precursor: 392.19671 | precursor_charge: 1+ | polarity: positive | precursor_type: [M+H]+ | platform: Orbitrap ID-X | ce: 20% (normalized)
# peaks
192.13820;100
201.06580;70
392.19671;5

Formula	C23H25N3O3
Rdbe	13
Smiles	O=C(CCc1nc2ccccc2c(=O)[nH]1)N1CCC(COc2ccccc2)CC1
Name	2-{3-oxo-3-[4-(phenoxymethyl)piperidin-1-yl]propyl}-3,4-dihydroquinazolin-4-one
